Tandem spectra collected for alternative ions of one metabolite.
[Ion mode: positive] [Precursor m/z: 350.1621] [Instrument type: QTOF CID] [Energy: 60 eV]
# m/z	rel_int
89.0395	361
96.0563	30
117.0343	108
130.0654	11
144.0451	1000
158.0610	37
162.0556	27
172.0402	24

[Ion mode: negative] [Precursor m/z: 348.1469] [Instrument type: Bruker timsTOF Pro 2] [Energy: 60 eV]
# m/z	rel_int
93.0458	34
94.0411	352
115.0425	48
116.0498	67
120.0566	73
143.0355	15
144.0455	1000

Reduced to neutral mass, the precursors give 349.1548 from 350.1621 as [M+H]+; 349.1542 from 348.1469 as [M-H]-.
formula: C19H19N5O2
fragments: from the [M+H]+ precursor, 144.0451 C9H6NO+, 96.0563 C4H6N3+
smiles: O=C(c1cc2ccccc2c(=O)[nH]1)N1CCC(Nc2cccnn2)CC1
